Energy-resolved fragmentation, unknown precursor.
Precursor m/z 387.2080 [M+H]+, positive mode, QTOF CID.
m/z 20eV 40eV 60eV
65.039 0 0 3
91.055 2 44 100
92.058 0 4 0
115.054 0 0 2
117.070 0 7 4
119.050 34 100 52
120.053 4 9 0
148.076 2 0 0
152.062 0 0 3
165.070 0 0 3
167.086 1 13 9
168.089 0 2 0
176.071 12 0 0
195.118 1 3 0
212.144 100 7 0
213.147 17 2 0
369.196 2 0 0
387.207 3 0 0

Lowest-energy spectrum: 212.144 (C15H18N+) on top. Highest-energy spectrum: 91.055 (C7H7+) on top.
{"fragments": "212.144 C15H18N+; 176.071 C10H10NO2+; 167.086 C13H11+; 119.050 C8H7O+; 91.055 C7H7+", "formula": "C25H26N2O2", "smiles": "Cc1ccccc1C(=O)NCC(=O)NCCC(c1ccccc1)c1ccccc1"}
